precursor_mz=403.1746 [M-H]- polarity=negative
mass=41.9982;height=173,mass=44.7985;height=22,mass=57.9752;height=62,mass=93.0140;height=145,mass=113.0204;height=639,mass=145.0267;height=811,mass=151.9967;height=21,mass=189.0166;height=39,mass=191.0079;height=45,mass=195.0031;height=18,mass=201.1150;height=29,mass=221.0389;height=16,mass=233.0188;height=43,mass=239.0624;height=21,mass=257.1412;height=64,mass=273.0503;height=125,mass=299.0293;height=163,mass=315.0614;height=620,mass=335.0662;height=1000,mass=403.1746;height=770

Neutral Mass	404.1824
Candidate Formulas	C21H23F3N4O (-1.3 ppm), C17H29ClN4O5 (-1.9 ppm), C18H29F5O2S (+2.6 ppm), C18H33ClN4S2 (-4.1 ppm); 57 CHNOPSFCl formulas within 5 ppm
Formula	C21H23F3N4O
Diagnostic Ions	41.9982 = cyanate
Smiles	O=C(NC1CCN(c2cc3c(nn2)CCCC3)CC1)c1cccc(C(F)(F)F)c1
Instrument	Orbitrap ID-X
Collision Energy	stepped or merged NCE 20/45/60
